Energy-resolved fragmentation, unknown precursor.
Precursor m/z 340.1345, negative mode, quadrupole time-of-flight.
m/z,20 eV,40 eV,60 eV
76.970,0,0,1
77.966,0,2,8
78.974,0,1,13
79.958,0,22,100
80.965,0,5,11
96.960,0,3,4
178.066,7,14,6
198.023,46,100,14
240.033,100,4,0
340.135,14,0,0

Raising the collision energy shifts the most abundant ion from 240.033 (C10H10NO4S-) to 79.958 (O3S-).
Question: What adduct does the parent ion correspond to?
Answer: [M-H]-
Question: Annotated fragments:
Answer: 240.033 C10H10NO4S-, 198.023 C8H8NO3S-, 178.066 C5H12N3O2S-, 79.958 O3S-, 78.974 HNO2S-
Question: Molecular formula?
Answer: C15H23N3O4S
Question: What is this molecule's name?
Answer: 3-(4-methylphenyl)-3-{[(4-methylpiperazin-1-yl)sulfonyl]amino}propanoic acid
Question: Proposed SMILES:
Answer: Cc1ccc(C(CC(=O)O)NS(=O)(=O)N2CCN(C)CC2)cc1
